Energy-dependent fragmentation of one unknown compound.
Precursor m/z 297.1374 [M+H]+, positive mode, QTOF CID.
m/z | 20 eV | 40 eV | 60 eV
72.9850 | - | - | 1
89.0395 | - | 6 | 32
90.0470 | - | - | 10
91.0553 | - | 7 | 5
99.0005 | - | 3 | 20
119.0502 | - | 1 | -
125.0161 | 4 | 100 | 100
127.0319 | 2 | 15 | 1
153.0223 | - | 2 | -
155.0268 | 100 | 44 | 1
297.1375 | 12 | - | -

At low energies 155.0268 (C8H8ClO+) dominates the spectrum; 125.0161 (C7H6Cl+) does so at high energies.
Which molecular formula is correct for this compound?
C15H21ClN2O2
Which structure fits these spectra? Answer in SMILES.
N(Cc1c(Cl)cccc1OC)C1CCN(C(C)=O)CC1
